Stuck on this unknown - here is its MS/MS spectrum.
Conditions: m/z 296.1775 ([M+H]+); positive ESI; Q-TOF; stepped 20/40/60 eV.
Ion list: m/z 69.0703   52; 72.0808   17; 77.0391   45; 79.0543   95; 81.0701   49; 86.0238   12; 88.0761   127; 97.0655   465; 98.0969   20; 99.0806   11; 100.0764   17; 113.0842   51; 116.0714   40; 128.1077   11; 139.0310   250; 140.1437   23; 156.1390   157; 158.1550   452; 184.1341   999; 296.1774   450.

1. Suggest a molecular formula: C15H22FN3O2
2. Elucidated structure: c1(F)cnccc1NC(=O)N(CCC)CC1CCCCO1
3. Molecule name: 1-(3-fluoropyridin-4-yl)-3-[(oxan-2-yl)methyl]-3-propylurea
